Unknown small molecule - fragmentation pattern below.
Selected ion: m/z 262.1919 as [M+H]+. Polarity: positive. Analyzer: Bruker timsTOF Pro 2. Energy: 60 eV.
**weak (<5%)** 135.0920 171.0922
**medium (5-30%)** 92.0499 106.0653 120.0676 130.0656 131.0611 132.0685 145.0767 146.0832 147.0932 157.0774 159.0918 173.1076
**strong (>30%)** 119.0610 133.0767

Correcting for [M+H]+, the parent compound comes out at 262.1919 - 1.0073 = 261.1846 Da.
Neutral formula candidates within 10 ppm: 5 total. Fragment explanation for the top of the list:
C15H23N3O +2.0 ppm, 96%
C13H28NO2P -4.4 ppm, 16%
C8H20FN9 +7.9 ppm, 40%
We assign C15H23N3O, which fits the MS/MS peaks best (+2.0 ppm; RDBE = 6).
The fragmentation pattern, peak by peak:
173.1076 C11H13N2+, loss of C4H11NO
159.0918 C10H11N2+, loss of C5H13NO
147.0932 C9H11N2+, loss of C6H13NO
145.0767 C9H9N2+, loss of C6H15NO
133.0767 C8H9N2+, loss of C7H15NO
132.0685 C8H8N2+, loss of C7H16NO
131.0611 C8H7N2+, loss of C7H17NO
119.0610 C7H7N2+, loss of C8H17NO
92.0499 C6H6N+, loss of C9H18N2O
The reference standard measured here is 4-amino-1-(3,5-dimethyl-2,3,4,5-tetrahydro-1H-1,5-benzodiazepin-1-yl)butan-1-one, C15H23N3O, N1(C(=O)CCCN)CC(C)CN(C)c2ccccc21.
